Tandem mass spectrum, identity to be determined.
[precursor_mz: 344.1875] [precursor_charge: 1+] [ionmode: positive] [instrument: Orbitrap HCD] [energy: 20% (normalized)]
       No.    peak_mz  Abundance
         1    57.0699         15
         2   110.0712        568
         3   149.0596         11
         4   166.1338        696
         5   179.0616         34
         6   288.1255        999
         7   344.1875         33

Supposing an [M+H]+ ion, M works out to 344.1875 - 1.0073 = 343.1802 Da.
Elemental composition C18H22FN5O (-1.8 ppm, RDBE 10), picked from 18 formulas within 5 ppm.
Given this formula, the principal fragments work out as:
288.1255 C14H15FN5O+, loss of butene (C4H8)
179.0616 C9H8FN2O+, loss of C9H15N3
166.1338 C9H16N3+, loss of C9H7FN2O
110.0712 C5H8N3+, loss of C13H15FN2O
Conclusion: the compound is Cc1cc(-c2noc(C(C)Nc3cnn(C(C)(C)C)c3)n2)ccc1F, formula C18H22FN5O.
